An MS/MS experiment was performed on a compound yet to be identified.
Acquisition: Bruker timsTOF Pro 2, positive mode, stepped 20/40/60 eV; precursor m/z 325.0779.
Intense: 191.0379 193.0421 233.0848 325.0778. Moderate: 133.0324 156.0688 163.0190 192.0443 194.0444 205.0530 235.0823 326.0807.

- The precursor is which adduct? [M+H]+
- Neutral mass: 324.0699
- Parent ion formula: C15H18ClN2O2S+
- MS2 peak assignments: 233.0848 C13H14ClN2+, 205.0530 C11H10ClN2+, 191.0379 C10H8ClN2+
- Formula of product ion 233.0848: C13H14ClN2+
- Which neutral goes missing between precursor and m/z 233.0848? C2H4O2S
- So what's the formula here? C15H17ClN2O2S
- DBE: 8
- Which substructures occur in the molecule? sulfone; benzene ring; pyridine; aryl chloride
- Structure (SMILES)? CN(CC1CCS(=O)(=O)C1)c1ccnc2ccc(Cl)cc12
- Compound: 3-{[(6-chloroquinolin-4-yl)(methyl)amino]methyl}-1lambda6-thiolane-1,1-dione
